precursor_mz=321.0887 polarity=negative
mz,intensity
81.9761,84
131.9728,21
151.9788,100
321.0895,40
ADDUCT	[M-H]-
CANDIDATE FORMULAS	C13H17F3N2O2S (-1.0 ppm), C11H11F5N6 (-1.7 ppm), C11H19FN4O2S2 (+8.2 ppm); 70 CHNOPSFCl formulas within 10 ppm
FORMULA	C13H17F3N2O2S
FRAGMENTS	151.9788 C4HF3NS-, 131.9728 C4F2NS-, 81.9761 C3NS-
RDBE	5
SMILES	CCC(NC(=O)CC1CCCO1)c1nc(C(F)(F)F)cs1
INSTRUMENT	Bruker timsTOF Pro 2
COLLISION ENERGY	20/40/60 eV combined
CCS	171.4
